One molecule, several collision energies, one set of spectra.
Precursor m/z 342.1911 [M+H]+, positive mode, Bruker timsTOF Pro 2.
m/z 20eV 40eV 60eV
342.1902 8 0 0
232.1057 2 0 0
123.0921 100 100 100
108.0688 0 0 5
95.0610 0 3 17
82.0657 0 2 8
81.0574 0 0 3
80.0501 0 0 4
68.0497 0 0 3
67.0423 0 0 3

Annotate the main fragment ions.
123.0921 C7H11N2+; 95.0610 C5H7N2+
So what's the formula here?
C16H22F3N5
Structural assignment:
FC(F)(F)c1cnc(C2CCCN(Cc3cn(C)nc3CC)C2)[nH]1
